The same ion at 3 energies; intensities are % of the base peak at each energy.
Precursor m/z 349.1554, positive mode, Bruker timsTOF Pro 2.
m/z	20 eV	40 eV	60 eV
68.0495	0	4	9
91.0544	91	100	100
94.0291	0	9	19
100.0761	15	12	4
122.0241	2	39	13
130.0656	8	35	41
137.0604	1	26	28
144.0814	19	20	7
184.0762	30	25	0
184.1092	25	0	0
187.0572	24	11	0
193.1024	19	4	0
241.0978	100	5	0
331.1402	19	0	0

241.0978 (C14H13N2O2+) is most intense at low collision energy but is overtaken by 91.0544 (C7H7+) at high collision energy.
Adduct	[M+H]+
Fragments	241.0978 C14H13N2O2+, 193.1024 C15H13+, 144.0814 C10H10N+, 130.0656 C9H8N+, 122.0241 C6H4NO2+, 94.0291 C5H4NO+, 91.0544 C7H7+
Formula	C21H20N2O3
Smiles	O=C(NCc1cccc(COCc2ccccc2)c1)c1cc[nH]c(=O)c1
